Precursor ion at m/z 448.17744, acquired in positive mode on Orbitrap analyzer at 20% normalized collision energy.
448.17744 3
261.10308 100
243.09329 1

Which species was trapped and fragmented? [M+H]+. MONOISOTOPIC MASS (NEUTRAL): 447.1707. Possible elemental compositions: C19H23ClFN9O (+0.8 ppm), C24H22FN5O3 (-1.1 ppm), C19H22F5N5O2 (+1.8 ppm), C18H27ClF5N3O2 (-2.3 ppm); 92 CHNOPSFCl formulas within 5 ppm. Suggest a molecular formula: C24H22FN5O3. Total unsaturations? 16. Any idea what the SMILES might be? Cc1ccc(-n2nc(C(=O)Nc3cccc(C4(C)NC(=O)NC4=O)c3)c3c2CCC3)c(F)c1.
